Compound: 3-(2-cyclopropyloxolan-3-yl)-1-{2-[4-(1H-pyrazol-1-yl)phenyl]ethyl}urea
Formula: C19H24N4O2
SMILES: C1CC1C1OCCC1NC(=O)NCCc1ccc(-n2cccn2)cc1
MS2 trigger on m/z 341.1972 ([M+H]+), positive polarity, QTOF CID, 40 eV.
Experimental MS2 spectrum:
- tall (> 30 %): 93.0705, 98.0969, 110.0969, 128.1075, 171.0920, 214.0978
- medium (5–30 %): 77.0391, 79.0545, 81.0580, 81.0710, 82.0655, 84.0811, 91.0552, 95.0730, 111.0804, 144.0813
- short (≤ 5 %): 80.0505, 130.0648, 156.0688, 158.0830
